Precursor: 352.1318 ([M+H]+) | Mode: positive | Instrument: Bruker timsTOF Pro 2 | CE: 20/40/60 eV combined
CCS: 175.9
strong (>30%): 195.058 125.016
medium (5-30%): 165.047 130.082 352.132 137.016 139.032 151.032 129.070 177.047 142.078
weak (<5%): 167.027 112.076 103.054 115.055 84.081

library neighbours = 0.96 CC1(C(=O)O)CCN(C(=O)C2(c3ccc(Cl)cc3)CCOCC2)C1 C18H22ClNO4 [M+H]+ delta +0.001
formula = C18H22ClNO4
smiles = O=C(O)C1CCCN(C(=O)C2(c3ccc(Cl)cc3)CCOCC2)C1
name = 1-[4-(4-chlorophenyl)oxane-4-carbonyl]piperidine-3-carboxylic acid
